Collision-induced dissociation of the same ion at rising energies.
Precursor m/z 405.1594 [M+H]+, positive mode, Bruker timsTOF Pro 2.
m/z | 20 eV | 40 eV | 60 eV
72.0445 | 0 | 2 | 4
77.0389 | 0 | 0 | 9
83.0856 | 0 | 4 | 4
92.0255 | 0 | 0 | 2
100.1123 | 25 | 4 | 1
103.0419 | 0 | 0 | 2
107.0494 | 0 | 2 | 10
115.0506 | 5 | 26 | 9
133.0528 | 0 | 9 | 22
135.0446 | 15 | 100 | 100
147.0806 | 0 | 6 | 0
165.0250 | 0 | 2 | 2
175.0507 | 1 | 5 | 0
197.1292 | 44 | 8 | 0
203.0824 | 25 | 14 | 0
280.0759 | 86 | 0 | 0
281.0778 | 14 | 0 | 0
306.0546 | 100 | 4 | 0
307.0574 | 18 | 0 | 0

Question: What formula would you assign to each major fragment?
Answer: 306.0546 C13H12N3O4S+; 280.0759 C12H14N3O3S+; 197.1292 C10H17N2O2+; 115.0506 C4H7N2O2+; 100.1123 C6H14N+
Question: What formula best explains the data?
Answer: C19H24N4O4S
Question: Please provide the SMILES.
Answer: COc1ccc(-c2nnc(SC(C)C(=O)NC(=O)NC3CCCCC3)o2)cc1
